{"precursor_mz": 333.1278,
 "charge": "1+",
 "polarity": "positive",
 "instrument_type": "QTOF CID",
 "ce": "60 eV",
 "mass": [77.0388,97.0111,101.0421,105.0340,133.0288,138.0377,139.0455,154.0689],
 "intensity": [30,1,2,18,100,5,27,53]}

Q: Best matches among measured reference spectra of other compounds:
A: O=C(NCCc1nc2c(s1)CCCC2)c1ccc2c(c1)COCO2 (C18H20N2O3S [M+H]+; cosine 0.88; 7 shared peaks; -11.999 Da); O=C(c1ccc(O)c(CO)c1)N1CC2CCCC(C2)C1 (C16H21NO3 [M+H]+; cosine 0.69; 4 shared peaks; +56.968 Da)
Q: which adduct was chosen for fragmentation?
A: [M+H]+
Q: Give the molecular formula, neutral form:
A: C17H20N2O3S
Q: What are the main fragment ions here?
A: 154.0689 C8H12NS+; 139.0455 C7H9NS+; 133.0288 C8H5O2+; 105.0340 C7H5O+; 77.0388 C6H5+
Q: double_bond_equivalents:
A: 9
Q: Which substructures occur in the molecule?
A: amide; benzene ring; thiazole
Q: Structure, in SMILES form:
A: Cc1sc(CCNC(=O)c2ccc3c(c2)COCO3)nc1CC
